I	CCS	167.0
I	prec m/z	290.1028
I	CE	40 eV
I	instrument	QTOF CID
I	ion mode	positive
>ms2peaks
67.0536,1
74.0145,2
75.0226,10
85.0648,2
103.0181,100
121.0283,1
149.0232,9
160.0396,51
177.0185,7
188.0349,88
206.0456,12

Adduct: [M+H]+
Formula: C15H15NO5
Smiles: c1(C(=O)OCC2(C)COC2)ccc2c(c1)C(=O)N(C)C2=O
